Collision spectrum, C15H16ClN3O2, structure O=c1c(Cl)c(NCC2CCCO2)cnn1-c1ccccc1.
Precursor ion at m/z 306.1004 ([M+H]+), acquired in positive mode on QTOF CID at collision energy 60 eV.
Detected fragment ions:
77.0387 : 1000 C6H5+, 92.0500 : 439, 104.0499 : 395, 94.0657 : 144, 143.0604 : 141 C9H7N2+, 222.0435 : 135 C10H9ClN3O+, 65.0389 : 134 C5H5+, 130.0652 : 132
